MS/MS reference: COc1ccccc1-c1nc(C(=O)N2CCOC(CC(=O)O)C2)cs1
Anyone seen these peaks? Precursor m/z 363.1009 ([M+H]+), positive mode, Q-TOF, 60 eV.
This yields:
218.028 | 0.77; 203.005 | 0.60; 190.034 | 0.93; 175.010 | 1.00; 163.023 | 0.21;
146.061 | 0.71; 137.007 | 0.52; 133.053 | 0.63; 119.050 | 0.47; 116.050 | 0.38;
104.050 | 0.40; 91.055 | 0.78
